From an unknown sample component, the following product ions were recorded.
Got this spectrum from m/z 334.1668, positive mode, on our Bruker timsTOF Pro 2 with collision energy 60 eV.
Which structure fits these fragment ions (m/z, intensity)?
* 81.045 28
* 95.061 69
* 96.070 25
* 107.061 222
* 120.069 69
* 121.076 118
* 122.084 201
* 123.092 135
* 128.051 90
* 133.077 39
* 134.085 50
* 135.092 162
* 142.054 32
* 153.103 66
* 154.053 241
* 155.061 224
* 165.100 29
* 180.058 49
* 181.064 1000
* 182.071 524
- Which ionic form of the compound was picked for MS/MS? [M+H]+
- So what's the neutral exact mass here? 333.1590
- Which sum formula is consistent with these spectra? C19H19N5O
- Equivalents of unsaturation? 13
- Predicted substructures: aniline nitrogen; nitrile; benzene ring; pyridine; imidazole
- Propose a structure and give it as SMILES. Cn1ccnc1C1OCCC1CNc1c(C#N)cnc2ccccc12
